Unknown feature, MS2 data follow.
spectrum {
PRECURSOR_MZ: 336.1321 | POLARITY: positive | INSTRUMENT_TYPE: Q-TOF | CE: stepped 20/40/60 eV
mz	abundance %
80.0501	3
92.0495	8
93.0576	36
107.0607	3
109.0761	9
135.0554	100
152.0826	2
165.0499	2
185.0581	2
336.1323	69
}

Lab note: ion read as [M+H]+, so M = 336.1321 - 1.0073 = 335.1248 Da.
Of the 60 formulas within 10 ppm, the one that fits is C17H16F3N3O (+0.8 ppm, RDBE 10).
Assign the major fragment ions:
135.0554 C7H7N2O+, loss of C10H10F3N
109.0761 C6H9N2+, loss of C11H8F3NO
93.0576 C6H7N+, loss of C11H10F3N2O
92.0495 C6H6N+, loss of C11H11F3N2O
Structural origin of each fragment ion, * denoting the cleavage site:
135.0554 *C(=O)NCc1cccnc1
109.0761 *NCc1cccnc1
93.0576 *Cc1cccnc1
92.0495 *Cc1cccnc1
Annotation: C1Cc2ccccc2C1(NC(=O)NCc1cccnc1)C(F)(F)F, C17H16F3N3O
